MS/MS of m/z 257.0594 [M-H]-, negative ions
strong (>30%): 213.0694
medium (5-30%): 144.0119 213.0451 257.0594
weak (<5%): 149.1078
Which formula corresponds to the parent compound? C10H14N2O4S. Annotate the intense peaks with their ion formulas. 213.0694 C9H13N2O2S-, 213.0451 C9H11NO3S-, 144.0119 C5H6NO2S-. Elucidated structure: Cn1cc(S(=O)(=O)N2CCCC2)cc1C(=O)O. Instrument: Orbitrap ID-X. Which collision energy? NCE 15%.
